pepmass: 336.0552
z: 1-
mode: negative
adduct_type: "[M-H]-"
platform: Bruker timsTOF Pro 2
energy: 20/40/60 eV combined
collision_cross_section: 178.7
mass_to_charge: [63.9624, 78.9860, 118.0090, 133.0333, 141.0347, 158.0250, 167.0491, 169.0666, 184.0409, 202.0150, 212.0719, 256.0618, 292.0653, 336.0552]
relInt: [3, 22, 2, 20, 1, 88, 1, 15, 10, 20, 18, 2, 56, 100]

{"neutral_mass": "337.0620", "precursor_ion": "C15H14NO6S-", "fragments": "292.0653 C14H14NO4S-; 158.0250 C9H4NO2-; 78.9860 CH3O2S-", "neutral_losses": "CO2 (carbon dioxide) to 292.0653", "formula": "C15H15NO6S", "rdbe": "9", "groups": "carboxylic acid; amide; benzene ring; furan", "smiles": "c1c(NC(=O)C2(S(C)(=O)=O)CCC2)ccc2oc(C(=O)O)cc12"}
